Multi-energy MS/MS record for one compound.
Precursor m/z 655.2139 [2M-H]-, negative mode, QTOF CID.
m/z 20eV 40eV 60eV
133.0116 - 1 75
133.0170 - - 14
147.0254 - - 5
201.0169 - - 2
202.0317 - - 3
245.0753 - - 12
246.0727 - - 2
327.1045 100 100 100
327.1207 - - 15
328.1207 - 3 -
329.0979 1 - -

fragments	327.1045 C15H15N6OS-; 245.0753 C13H13N2OS-; 133.0116 C8H5S-
formula	C15H16N6OS
smiles	O=C(c1cc2ccccc2s1)N1CCN(Cc2nnn[nH]2)CC1
